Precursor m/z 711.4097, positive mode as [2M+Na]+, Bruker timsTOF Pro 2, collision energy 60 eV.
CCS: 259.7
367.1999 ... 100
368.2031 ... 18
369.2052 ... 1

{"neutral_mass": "344.2100", "formula": "C20H28N2O3"}
